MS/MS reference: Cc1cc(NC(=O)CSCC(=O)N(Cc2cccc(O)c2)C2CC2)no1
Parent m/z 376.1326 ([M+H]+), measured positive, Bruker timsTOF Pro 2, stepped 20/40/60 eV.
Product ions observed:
77.039 / 12 [C6H5+]; 79.054 / 4 [C6H7+]; 107.050 / 100 [C7H7O+]; 111.056 / 4 [C5H7N2O+]; 151.022 / 3; 164.108 / 9 [C10H14NO+]; 171.023 / 3; 185.038 / 3 [C7H9N2O2S+]; 205.097 / 4; 250.090 / 30 [C13H16NO2S+]; 278.085 / 34 [C14H16NO3S+]; 376.133 / 13 [C18H22N3O4S+]
